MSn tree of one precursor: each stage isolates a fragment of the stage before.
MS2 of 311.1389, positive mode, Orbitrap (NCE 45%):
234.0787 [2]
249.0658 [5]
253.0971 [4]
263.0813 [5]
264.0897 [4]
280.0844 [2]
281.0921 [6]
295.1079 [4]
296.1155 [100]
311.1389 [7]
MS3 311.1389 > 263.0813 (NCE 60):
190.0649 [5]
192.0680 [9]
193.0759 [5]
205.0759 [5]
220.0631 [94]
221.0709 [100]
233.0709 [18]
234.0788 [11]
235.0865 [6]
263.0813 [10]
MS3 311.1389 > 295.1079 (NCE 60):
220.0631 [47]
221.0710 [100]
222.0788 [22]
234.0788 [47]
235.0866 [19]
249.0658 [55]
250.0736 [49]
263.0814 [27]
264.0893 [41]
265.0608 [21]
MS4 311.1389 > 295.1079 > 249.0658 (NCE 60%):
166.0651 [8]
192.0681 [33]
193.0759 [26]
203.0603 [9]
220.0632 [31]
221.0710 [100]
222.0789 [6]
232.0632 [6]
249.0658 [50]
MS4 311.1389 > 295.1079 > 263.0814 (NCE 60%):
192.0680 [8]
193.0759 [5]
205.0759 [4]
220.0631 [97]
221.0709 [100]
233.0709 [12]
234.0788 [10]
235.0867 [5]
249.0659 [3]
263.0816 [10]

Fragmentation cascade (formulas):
C18H19N2O3+ -(C2H8O)-> C16H11N2O2+
C18H19N2O3+ -(CH4)-> C17H15N2O3+ -(C2H6O)-> C15H9N2O2+
C18H19N2O3+ -(CH4)-> C17H15N2O3+ -(CH4O)-> C16H11N2O2+
- Give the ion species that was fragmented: [M+H]+
- Give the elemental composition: C18H18N2O3
- Resolved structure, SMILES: COc1ccc(-c2ccnc3c(OC)ccc(N)c23)cc1OC
- Compound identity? 4-(3,4-dimethoxyphenyl)-8-methoxy-5-quinolinylamine
